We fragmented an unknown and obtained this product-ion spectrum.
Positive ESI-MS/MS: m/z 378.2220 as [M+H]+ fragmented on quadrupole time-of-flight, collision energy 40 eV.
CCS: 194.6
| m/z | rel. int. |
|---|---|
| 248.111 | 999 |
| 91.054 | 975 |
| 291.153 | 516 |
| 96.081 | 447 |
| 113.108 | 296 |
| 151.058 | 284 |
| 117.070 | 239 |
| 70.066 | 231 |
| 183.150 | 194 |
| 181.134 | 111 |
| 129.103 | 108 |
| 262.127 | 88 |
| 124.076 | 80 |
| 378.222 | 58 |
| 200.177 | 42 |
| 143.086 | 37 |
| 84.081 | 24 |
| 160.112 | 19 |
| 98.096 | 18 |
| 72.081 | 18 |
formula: C20H31N3O2S
smiles: CC(C)NC(=O)CN1CCC(NC(=O)C(C)SCc2ccccc2)CC1
